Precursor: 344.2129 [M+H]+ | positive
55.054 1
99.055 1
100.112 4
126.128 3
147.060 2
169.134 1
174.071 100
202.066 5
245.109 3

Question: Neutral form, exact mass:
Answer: 343.2060
Question: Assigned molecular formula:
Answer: C20H26FN3O
Question: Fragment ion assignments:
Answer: 202.066 C12H9FNO+; 174.071 C11H9FN+; 100.112 C6H14N+
Question: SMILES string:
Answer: CC1CCCCN1CCNC(=O)Cc1cccn1-c1ccc(F)cc1
Question: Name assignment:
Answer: 2-[1-(4-FLUOROPHENYL)-1H-PYRROL-2-YL]-N-[2-(2-METHYLPIPERIDIN-1-YL)ETHYL]ACETAMIDE
Question: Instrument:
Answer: Orbitrap ID-X
Question: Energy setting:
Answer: NCE 60%
